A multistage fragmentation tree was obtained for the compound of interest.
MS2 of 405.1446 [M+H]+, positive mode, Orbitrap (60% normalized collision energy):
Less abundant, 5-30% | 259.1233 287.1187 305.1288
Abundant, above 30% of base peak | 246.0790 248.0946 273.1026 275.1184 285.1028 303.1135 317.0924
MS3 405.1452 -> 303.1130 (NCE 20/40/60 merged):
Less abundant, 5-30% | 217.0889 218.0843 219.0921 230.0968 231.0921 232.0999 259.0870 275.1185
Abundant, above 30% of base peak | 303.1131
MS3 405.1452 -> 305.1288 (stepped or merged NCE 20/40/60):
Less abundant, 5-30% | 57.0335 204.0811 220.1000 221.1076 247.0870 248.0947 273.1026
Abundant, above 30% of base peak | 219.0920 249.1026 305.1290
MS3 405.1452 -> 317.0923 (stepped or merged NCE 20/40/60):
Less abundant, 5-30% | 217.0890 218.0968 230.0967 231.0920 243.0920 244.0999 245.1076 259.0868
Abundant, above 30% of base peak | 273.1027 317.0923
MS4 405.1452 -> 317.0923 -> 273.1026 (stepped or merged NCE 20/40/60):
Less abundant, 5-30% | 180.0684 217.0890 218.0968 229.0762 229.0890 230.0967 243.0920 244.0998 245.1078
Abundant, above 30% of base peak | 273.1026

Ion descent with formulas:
C23H21N2O5+ -(C4H6O3)-> C19H15N2O2+
C23H21N2O5+ -(C4H4O3)-> C19H17N2O2+
C23H21N2O5+ -(C4H8O2)-> C19H13N2O3+ -(CO2)-> C18H13N2O+
Q: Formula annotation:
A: C23H20N2O5
Q: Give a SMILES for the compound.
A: CCC(=O)OC1(CC)C(=O)OCc2c1cc1n(c2=O)Cc2cc3ccccc3nc2-1
Q: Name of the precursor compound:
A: Camptothecin-20-O-propionate
